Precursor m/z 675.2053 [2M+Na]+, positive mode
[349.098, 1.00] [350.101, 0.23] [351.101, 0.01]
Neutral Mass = 326.1078
Formula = C15H16F2N2O4
Precursor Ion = C30H32F4N4NaO8+
Rdbe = 8
Instrument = Bruker timsTOF Pro 2
Collision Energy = 40 eV
Ccs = 230.9
